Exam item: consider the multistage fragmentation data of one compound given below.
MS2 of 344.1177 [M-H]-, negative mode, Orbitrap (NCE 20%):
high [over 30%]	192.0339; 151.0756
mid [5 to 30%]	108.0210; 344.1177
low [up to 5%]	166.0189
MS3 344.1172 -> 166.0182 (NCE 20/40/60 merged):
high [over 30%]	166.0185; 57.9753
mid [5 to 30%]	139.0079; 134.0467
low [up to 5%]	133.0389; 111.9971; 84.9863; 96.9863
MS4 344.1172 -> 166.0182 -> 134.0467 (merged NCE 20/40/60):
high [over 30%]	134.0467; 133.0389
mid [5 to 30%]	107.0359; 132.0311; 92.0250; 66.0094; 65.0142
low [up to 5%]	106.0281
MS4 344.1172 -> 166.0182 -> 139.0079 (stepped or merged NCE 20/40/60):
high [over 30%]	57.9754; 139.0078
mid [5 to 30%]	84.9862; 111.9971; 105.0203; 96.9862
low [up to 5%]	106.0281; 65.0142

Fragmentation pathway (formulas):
C16H18N5O2S- -(C11H14O2)-> C5H4N5S- -(S)-> C5H4N5-
C16H18N5O2S- -(C11H14O2)-> C5H4N5S- -(CHN)-> C4H3N4S-
1. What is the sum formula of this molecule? C16H19N5O2S
2. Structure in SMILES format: CCCOc1ccc(OCCSc2nc3ncnc(N)c3[nH]2)cc1
3. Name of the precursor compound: 8-{[2-(4-propoxyphenoxy)ethyl]sulfanyl}-9H-purin-6-amine
